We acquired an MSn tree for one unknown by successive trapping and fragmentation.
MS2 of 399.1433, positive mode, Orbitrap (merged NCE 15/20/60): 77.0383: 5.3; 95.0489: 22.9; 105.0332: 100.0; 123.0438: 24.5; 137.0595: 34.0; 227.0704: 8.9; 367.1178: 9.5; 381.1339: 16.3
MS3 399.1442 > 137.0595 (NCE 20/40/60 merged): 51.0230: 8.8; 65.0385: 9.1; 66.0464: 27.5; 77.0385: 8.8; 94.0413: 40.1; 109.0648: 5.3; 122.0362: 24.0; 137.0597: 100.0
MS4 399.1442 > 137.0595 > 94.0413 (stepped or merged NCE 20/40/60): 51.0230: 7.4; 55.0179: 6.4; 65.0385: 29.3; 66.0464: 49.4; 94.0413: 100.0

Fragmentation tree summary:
C22H23O7+ -(C14H14O5)-> C8H9O2+ -(C2H3O)-> C6H6O+
{"adduct": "[M+H]+", "formula": "C22H22O7", "class": "Benzene and substituted derivatives / Benzoic acids and derivatives", "smiles": "COC1C=C(COC(=O)c2ccccc2)C(O)C(OC(=O)c2ccccc2)C1O"}
